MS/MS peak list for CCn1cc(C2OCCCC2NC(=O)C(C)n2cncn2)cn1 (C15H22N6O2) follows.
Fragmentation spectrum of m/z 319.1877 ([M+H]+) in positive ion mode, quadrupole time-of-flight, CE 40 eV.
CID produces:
w below 5% at m/z 161.108 [C10H13N2+]; 124.076 [C7H10NO+]; 150.079; 149.108 [C9H13N2+]; 96.081 [C6H10N+]; 83.050 [C5H7O+].
m 5-30% at m/z 123.092 [C7H11N2+]; 81.045 [C4H5N2+]; 97.076 [C5H9N2+]; 96.053; 135.092 [C8H11N2+]; 137.071 [C7H9N2O+]; 123.056 [C6H7N2O+].
s above 30% of base peak at m/z 179.118 [C10H15N2O+]; 109.076 [C6H9N2+]; 151.087 [C8H11N2O+].
